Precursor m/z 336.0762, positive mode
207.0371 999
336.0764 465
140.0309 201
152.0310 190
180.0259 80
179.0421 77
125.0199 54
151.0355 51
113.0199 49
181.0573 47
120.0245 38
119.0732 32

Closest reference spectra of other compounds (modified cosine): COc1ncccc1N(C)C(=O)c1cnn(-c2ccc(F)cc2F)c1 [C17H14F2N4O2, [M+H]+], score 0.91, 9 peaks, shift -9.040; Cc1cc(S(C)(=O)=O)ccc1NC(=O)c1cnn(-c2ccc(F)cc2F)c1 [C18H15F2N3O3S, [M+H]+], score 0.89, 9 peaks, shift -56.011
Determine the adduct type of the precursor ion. [M+H]+
Formulas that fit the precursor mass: C16H9F4N3O (+2.2 ppm), C19H8F3N3 (+5.6 ppm), C9H6F5N9 (+6.8 ppm), C10H23Cl2N3OS2 (+8.8 ppm); 86 CHNOPSFCl formulas within 10 ppm
Molecular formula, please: C16H9F4N3O
Count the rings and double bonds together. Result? 12
Groups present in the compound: amide, benzene ring, pyrazole, aryl fluoride
Any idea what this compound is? 1-(2,4-difluorophenyl)-N-(2,5-difluorophenyl)-1H-pyrazole-4-carboxamide
Give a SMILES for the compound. O=C(Nc1cc(F)ccc1F)c1cnn(-c2ccc(F)cc2F)c1
Instrument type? Bruker timsTOF Pro 2
CE: stepped 20/40/60 eV
Collision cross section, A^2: 174.6
